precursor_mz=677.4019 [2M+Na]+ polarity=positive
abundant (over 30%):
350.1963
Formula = C18H25N5O
Instrument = Bruker timsTOF Pro 2
Collision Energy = 20/40/60 eV combined
Ccs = 273.3
